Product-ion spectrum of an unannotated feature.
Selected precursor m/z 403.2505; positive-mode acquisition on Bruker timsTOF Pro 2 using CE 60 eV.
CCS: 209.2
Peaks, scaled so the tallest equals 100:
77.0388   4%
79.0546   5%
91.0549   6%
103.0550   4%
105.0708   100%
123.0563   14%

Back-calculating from [M+H]+, 403.2505 - 1.0073 yields a neutral mass of 402.2432 Da.
Got 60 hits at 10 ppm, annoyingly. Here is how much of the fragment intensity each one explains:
C22H31FN4O2 +0.3 ppm, 100%
C23H35N2O2P -1.0 ppm, 100%
C15H31FN10S -1.4 ppm, 100%
C25H30N4O +3.1 ppm, 100%
C14H30N10O4 -4.8 ppm, 100%
Fragment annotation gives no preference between C25H30N4O and C14H30N10O4; C25H30N4O is the formula (+3.1 ppm, RDBE 13).
Proposed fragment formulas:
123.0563 C6H7N2O+, loss of C19H24N2
105.0708 C8H9+, loss of C17H22N4O
103.0550 C8H7+, loss of C17H24N4O
91.0549 C7H7+, loss of C18H24N4O; benzyl/tropylium
79.0546 C6H7+, loss of C19H24N4O
Record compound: N-(1-benzylpyrrolidin-3-yl)-3,5-dimethyl-1-[(4-methylphenyl)methyl]-1H-pyrazole-4-carboxamide [C25H30N4O] Cc1ccc(Cn2nc(C)c(C(=O)NC3CCN(Cc4ccccc4)C3)c2C)cc1
